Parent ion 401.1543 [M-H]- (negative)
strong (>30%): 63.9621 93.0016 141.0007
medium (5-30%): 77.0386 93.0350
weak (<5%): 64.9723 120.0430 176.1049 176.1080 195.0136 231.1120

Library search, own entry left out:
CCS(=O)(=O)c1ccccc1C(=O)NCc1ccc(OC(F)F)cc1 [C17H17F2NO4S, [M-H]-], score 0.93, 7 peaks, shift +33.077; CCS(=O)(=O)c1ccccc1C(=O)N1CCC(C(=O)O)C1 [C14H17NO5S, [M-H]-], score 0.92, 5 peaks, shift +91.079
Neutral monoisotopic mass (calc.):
402.1613
Formulas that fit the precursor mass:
C21H26N2O4S (+0.6 ppm), C19H28FO6P (+2.0 ppm), C18H22N6O5 (-8.9 ppm); 132 CHNOPSFCl formulas within 10 ppm
Molecular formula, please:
C21H26N2O4S
Report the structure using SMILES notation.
c1cccc(S(=O)(=O)CC)c1C(=O)NCc1ccc(C(=O)NC(C)CC)cc1
Instrument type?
Bruker timsTOF Pro 2
Which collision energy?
60 eV
CCS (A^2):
206.8
